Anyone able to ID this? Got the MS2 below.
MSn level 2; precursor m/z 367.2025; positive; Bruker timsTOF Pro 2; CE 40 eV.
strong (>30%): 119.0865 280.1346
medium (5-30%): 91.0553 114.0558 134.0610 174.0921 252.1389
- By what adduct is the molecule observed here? [M+H]+
- Exact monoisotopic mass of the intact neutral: 366.1943
- Precursor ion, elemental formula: C22H27N2O3+
- Fragmentation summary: 280.1346 C18H18NO2+, 119.0865 C9H11+, 91.0553 C7H7+
- Label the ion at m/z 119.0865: C9H11+
- Neutral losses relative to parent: C4H9NO (morpholine) to 280.1346
- Formula: C22H26N2O3
- DBE: 11
- Structural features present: amide; benzene ring; morpholine
- Suggested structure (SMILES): Cc1c(NC(=O)C(C)(C)c2ccccc2)cccc1C(=O)N1CCOCC1
- Which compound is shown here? 2-methyl-N-[2-methyl-3-(morpholine-4-carbonyl)phenyl]-2-phenylpropanamide
